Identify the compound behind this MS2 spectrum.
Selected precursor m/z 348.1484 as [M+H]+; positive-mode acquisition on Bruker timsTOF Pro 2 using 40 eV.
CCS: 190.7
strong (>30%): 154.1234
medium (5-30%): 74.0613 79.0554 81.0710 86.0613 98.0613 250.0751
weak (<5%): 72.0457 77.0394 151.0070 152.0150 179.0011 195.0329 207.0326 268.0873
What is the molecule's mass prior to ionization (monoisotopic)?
347.1401
Product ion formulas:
154.1234 C9H16NO+; 98.0613 C5H8NO+; 86.0613 C4H8NO+; 81.0710 C6H9+; 74.0613 C3H8NO+
Fragment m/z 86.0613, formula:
C4H8NO+
The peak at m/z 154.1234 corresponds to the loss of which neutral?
C9H7ClN2O
Give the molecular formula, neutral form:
C18H22ClN3O2
From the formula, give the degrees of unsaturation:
9
Groups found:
amide; tertiary amine; nitrile; benzene ring; morpholine; aryl chloride
Identify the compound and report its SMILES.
N#Cc1ccc(NC(=O)CCN2CCOCC23CCCC3)cc1Cl
